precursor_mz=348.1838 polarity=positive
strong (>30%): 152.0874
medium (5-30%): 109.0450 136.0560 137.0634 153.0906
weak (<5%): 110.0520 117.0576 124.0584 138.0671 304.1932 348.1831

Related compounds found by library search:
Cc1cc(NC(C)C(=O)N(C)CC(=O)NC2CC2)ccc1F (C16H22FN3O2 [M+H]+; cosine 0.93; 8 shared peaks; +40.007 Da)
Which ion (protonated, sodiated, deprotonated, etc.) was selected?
[M+H]+
Give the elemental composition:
C17H22FN5O2
Identify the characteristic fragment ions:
109.0450 = fluorobenzyl
In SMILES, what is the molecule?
CN(C)c1ccc(F)cc1CN1CCCC(n2cc(C(=O)O)nn2)C1
Identity:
1-(1-{[2-(dimethylamino)-5-fluorophenyl]methyl}piperidin-3-yl)-1H-1,2,3-triazole-4-carboxylic acid
Instrument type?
Bruker timsTOF Pro 2
Collision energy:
20/40/60 eV combined
Collision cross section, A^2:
177.9
